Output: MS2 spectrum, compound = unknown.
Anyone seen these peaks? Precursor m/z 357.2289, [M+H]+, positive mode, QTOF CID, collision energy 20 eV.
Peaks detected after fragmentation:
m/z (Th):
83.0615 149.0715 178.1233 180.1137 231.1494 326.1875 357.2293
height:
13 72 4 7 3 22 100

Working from [M+H]+: M = 357.2289 - 1.0073 = 356.2216 Da.
Mass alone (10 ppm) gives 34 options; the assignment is C20H28N4O2, error +1.1 ppm, RDBE 9.
Formulas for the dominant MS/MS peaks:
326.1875 C19H24N3O2+, loss of methylamine (CH5N)
180.1137 C9H14N3O+, loss of C11H15NO
178.1233 C11H16NO+, loss of C9H13N3O
149.0715 C8H9N2O+, loss of C12H20N2O
83.0615 C4H7N2+, loss of C16H22N2O2
In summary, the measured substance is CN1C(=O)CC(CNCc2cccc(OC(C)C)c2)C1c1nccn1C, of composition C20H28N4O2.
